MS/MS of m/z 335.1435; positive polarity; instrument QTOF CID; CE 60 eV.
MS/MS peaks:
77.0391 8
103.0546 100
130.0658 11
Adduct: [M+H]+. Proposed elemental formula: C17H22N2O3S. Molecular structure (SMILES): C(=C)CN(Cc1coc(-c2ccccc2)n1)S(=O)(=O)C(C)(C)C.
